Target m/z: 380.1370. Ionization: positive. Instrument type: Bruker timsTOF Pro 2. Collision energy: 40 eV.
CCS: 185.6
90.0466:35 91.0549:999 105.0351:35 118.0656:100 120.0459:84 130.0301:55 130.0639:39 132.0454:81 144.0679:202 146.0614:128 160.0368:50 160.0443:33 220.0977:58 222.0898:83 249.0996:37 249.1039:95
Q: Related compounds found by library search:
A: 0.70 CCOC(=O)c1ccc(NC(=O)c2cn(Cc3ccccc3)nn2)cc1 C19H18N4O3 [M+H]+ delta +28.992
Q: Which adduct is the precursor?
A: [M+H]+
Q: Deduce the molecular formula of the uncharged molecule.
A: C19H17N5O4
Q: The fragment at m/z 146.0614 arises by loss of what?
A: C10H10N4O3
Q: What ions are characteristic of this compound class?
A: 105.0351 = benzoyl; 91.0549 = benzyl/tropylium
Q: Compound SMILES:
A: O=C(O)CNC(=O)c1ccc(NC(=O)c2cn(Cc3ccccc3)nn2)cc1
